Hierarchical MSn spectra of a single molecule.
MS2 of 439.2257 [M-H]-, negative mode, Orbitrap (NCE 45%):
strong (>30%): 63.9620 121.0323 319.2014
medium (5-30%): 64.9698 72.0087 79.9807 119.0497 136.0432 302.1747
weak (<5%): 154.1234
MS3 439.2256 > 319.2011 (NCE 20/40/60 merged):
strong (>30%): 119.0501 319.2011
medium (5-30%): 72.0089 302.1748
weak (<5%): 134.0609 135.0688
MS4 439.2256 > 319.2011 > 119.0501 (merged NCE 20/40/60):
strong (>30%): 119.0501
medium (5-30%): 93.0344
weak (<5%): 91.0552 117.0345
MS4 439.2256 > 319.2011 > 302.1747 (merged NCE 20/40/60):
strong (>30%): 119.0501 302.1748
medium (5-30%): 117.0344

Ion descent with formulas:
C22H35N2O5S- -(C4H8O2S)-> C18H27N2O3- -(C10H20N2O2)-> C8H7O-
C22H35N2O5S- -(C4H8O2S)-> C18H27N2O3- -(H3N)-> C18H24NO3-
- Proposed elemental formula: C22H36N2O5S
- Based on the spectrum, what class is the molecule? Carboxylic acids and derivatives / Amino acids, peptides, and analogues
- Report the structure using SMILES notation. CCCCS(=O)(=O)NC(Cc1ccc(OCCCCC2CCNCC2)cc1)C(=O)O
- Identify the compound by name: tirofiban
